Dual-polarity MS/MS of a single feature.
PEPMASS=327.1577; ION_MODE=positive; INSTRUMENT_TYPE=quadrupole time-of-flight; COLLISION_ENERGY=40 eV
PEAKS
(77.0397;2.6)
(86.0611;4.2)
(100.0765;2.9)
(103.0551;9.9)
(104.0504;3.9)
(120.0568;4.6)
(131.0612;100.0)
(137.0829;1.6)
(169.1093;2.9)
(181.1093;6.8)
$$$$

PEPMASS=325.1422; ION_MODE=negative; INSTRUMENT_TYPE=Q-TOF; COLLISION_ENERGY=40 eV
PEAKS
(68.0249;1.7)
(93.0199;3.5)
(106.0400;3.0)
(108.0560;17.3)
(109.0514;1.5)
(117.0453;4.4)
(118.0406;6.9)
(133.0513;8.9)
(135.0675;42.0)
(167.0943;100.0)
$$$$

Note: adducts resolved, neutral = 326.1504 from 327.1577 as [M+H]+, 326.1495 from 325.1422 as [M-H]-.
1. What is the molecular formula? C16H18N6O2
2. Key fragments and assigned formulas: from the [M-H]- precursor, 167.0943 C7H11N4O-, 135.0675 C6H7N4-, 133.0513 C6H5N4-, 118.0406 C6H4N3-, 108.0560 C5H6N3-
3. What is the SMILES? c1ccc2cnn(CC(=O)N3CC(OC)CC3c3ncn[nH]3)c2c1
